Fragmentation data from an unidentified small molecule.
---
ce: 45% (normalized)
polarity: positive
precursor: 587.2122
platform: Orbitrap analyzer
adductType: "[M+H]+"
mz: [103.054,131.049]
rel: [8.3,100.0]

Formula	C30H34O12
Smiles	CC1OC(OCC2OC(OC(=O)C=Cc3ccccc3)C(O)C(O)C2O)C(O)C(OC(=O)C=Cc2ccccc2)C1O
